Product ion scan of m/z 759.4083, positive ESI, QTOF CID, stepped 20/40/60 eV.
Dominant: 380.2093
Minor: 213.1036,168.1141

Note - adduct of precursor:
[2M+H]+
Which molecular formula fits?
C21H25N5O2
Formula, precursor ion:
C42H51N10O4+
Label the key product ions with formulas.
380.2093 C21H26N5O2+; 213.1036 C13H13N2O+
What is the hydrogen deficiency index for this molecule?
12
Give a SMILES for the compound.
c1cc(C#N)ccc1C(=O)N1CCCC(n2ncc(N(C)C(C)C)cc2=O)C1
